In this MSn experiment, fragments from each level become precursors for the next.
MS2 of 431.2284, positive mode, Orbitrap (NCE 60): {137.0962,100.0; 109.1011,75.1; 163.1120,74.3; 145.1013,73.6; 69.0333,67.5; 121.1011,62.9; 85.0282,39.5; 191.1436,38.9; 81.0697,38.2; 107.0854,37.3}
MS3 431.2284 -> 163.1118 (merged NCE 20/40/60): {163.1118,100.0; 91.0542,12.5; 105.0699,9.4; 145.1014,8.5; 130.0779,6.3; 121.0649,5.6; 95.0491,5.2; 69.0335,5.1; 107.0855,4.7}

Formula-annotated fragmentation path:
C21H35O9+ -(C10H20O8)-> C11H15O+
Adduct: [M+H]+
Formula: C21H34O9
Np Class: Terpenoids / Sesquiterpenoids / Guaiane sesquiterpenoids
Smiles: C1C(C)C2CC(=O)C(C)=C2CC(O)(C(C)(C)O)C1OC1OC(CO)C(O)C(O)C1O
Reported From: Gardenia jasminoides
